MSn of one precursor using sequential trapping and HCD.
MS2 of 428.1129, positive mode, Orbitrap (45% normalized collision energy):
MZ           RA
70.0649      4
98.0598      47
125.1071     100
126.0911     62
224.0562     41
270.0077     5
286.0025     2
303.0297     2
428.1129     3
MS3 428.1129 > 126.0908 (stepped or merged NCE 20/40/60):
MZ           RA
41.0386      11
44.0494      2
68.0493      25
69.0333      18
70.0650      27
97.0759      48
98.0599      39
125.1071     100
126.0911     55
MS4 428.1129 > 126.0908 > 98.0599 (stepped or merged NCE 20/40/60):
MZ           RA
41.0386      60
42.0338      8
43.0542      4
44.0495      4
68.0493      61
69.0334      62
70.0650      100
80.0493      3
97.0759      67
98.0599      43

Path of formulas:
C18H26N3O3S3+ -(C11H14N2O2S3)-> C7H12NO+ -(C2H4)-> C5H8NO+
1. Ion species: [M+H]+
2. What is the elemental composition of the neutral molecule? C18H25N3O3S3
3. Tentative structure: CC(C)(C)c1csc(-c2csc(S(=O)(=O)NCCCN3CCCC3=O)c2)n1
4. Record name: 4-(4-tert-butyl-1,3-thiazol-2-yl)-N-[3-(2-oxopyrrolidin-1-yl)propyl]thiophene-2-sulfonamide
